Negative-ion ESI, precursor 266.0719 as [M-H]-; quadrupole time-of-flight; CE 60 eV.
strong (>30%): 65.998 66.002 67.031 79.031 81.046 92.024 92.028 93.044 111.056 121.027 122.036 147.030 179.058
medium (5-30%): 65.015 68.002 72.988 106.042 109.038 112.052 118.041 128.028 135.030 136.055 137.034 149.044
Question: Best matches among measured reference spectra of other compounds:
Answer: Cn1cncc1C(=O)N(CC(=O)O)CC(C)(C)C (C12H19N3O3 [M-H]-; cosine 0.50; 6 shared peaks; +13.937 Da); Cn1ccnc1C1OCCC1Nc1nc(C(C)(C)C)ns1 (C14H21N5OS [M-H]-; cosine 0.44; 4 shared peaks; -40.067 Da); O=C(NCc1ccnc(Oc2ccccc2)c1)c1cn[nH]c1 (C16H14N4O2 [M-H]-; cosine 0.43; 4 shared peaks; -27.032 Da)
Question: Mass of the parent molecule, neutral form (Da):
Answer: 267.0790
Question: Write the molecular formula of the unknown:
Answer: C10H13N5O2S
Question: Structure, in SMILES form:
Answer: CCc1nnc(NC(=O)c2cnn(CCO)c2)s1
